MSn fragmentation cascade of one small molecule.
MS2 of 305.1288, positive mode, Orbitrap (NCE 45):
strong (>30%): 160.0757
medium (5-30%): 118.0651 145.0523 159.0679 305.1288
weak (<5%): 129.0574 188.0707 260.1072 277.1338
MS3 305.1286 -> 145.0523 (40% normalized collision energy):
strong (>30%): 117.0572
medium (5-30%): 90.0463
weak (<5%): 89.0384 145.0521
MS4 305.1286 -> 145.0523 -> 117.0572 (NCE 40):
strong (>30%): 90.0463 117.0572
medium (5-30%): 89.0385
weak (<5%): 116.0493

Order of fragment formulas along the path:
C19H17N2O2+ -(C10H10NO)-> C9H7NO+ -(CO)-> C8H7N+
Adduct	[M+H]+
Formula	C19H16N2O2
Smiles	COc1ccc2nccc(C(=O)N3Cc4ccccc4C3)c2c1
